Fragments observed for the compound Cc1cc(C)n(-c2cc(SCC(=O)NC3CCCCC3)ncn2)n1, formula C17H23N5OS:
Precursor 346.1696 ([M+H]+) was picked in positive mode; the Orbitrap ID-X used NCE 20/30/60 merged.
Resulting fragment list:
#m/z (Th)|rel. int.|Annotation
95.990|0.042|C4H2NS+
109.076|0.386|
136.087|0.068|
139.032|0.022|
166.043|0.034|C7H8N3S+
192.059|0.135|C9H10N3S+
219.070|0.278|C10H11N4S+
247.065|1.000|C11H11N4OS+
346.169|0.072|C17H24N5OS+
